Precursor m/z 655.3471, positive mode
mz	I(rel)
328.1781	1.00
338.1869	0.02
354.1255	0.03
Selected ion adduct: [2M+H]+. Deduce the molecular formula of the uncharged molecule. C17H21N5O2. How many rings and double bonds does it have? 10. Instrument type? Bruker timsTOF Pro 2. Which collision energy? 20 eV. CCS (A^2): 258.9.
